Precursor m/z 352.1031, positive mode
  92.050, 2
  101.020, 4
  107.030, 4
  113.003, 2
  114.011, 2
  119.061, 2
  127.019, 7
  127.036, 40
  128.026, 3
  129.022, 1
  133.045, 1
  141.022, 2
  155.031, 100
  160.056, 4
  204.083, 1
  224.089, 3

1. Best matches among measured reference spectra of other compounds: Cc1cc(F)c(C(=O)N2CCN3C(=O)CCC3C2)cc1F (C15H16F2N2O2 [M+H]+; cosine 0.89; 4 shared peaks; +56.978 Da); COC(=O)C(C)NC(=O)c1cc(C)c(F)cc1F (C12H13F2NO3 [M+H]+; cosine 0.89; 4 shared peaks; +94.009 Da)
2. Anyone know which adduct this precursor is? [M+H]+
3. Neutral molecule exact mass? 351.0950
4. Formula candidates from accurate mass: C14H17ClF3N3O2 (-0.9 ppm), C15H15F2N5OS (-2.0 ppm), C17H16ClF2N3O (+2.4 ppm), C18H9N9 (-6.5 ppm); 91 CHNOPSFCl formulas within 10 ppm
5. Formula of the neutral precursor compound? C17H16ClF2N3O
6. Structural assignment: Cc1cc(F)c(C(=O)N2CCN(c3ccncc3Cl)CC2)cc1F
7. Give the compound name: 1-(3-chloropyridin-4-yl)-4-(2,5-difluoro-4-methylbenzoyl)piperazine
8. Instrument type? Bruker timsTOF Pro 2
9. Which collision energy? 60 eV
10. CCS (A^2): 183.0
